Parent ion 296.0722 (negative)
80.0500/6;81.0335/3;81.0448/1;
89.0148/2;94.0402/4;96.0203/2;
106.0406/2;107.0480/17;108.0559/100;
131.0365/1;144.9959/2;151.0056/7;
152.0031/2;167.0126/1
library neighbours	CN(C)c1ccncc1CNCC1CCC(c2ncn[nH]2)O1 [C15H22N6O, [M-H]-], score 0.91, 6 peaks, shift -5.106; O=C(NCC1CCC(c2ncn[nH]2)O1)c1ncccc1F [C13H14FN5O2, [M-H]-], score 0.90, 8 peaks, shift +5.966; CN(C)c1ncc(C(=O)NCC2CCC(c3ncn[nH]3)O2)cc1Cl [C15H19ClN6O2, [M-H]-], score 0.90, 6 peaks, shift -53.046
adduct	[M-H]-
formula	C12H13ClFN5O
fragments	108.0559 C5H6N3-, 94.0402 C4H4N3-, 80.0500 C5H6N-
rdbe	8
groups	pyridine, aryl fluoride, aryl chloride
smiles	Fc1cc(Cl)cnc1NCC1CCC(c2ncn[nH]2)O1
name	5-chloro-3-fluoro-N-{[(2R,5S)-5-(1H-1,2,4-triazol-5-yl)oxolan-2-yl]methyl}pyridin-2-amine
instrument	Bruker timsTOF Pro 2
collision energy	60 eV
ccs	165.2
